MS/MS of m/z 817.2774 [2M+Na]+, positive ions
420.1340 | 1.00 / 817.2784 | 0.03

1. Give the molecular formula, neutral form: C21H20FN3O4
2. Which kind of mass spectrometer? Bruker timsTOF Pro 2
3. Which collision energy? 20/40/60 eV combined
4. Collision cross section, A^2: 262.6
